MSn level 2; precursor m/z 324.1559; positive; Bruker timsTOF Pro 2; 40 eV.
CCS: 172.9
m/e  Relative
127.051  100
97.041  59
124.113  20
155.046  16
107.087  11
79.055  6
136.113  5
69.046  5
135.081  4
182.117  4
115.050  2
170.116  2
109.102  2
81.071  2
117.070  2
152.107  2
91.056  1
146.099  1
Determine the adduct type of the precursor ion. [M+H]+. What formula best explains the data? C15H21N3O5. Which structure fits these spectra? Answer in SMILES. Cc1noc(COCC(=O)N2C(C(=O)O)CC3CCCCC32)n1. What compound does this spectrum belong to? 1-{2-[(3-methyl-1,2,4-oxadiazol-5-yl)methoxy]acetyl}-octahydro-1H-indole-2-carboxylic acid.
